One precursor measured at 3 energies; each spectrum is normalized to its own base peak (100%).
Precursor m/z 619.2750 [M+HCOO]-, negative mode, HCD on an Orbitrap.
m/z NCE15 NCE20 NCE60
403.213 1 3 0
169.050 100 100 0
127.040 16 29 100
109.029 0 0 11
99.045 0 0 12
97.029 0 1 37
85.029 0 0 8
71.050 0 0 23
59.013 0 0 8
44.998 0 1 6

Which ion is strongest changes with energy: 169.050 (C8H9O4-) at the low end, 127.040 (C6H7O3-) at the high end.
{"formula": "C31H42O10", "smiles": "CC(=O)OC1CC(C)OC2OC3CC4CCC5C(CCC6(C)C(C7=CC(=O)OC7)CCC56O)C4(C=O)CC3OC12O", "name": "Asclepin"}
